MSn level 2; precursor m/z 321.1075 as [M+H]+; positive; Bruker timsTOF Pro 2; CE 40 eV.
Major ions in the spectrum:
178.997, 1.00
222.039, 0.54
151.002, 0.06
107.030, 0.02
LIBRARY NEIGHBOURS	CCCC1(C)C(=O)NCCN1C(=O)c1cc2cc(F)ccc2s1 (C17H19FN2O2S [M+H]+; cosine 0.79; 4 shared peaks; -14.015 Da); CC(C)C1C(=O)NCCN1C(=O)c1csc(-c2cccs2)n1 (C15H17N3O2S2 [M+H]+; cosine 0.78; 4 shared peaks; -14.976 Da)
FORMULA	C16H17FN2O2S
FRAGMENTS	222.039 C11H9FNOS+; 178.997 C9H4FOS+; 151.002 C8H4FS+
SMILES	CCCC1C(=O)NCCN1C(=O)c1cc2cc(F)ccc2s1
